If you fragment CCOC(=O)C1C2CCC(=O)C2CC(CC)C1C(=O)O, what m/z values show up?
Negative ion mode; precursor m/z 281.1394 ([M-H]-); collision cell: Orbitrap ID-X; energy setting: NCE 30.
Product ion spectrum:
dominant [over 30%]	163.112 191.107 235.097
minor [up to 5%]	99.008 135.081 139.039 149.096 207.102
